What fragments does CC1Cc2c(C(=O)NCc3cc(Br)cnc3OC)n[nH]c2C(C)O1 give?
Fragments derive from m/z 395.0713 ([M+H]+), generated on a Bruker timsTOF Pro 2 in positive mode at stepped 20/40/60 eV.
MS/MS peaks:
(199.971 100); (169.961 82); (91.042 27); (90.034 20); (395.072 16); (179.082 13); (93.058 13); (135.056 11); (171.976 10)
